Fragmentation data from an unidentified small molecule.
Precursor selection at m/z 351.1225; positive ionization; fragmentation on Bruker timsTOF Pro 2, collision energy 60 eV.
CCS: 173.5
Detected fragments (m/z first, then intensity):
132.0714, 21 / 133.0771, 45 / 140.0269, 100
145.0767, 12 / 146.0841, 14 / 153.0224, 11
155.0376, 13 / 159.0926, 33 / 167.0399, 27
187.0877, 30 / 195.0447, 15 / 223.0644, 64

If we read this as [M+H]+, the neutral should be 351.1225 - 1.0073 = 350.1152 Da.
Mass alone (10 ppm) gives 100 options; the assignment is C16H19ClN4O3, error +1.9 ppm, RDBE 9.
So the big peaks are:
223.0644 C11H12ClN2O+, loss of C5H8N2O2
167.0399 C8H8ClN2+, loss of C8H12N2O3
155.0376 C7H8ClN2+, loss of C9H12N2O3
146.0841 C9H10N2+, loss of C7H10ClN2O3
140.0269 C7H7ClN+, loss of C9H13N3O3
Cleaved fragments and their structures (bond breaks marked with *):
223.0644 *CNc1cc(N2CCCC2=O)ccc1Cl
140.0269 *CNc1cc(*)ccc1Cl
Candidate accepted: n1oc(CNc2cc(N3CCCC3=O)ccc2Cl)nc1CCOC, C16H19ClN4O3.
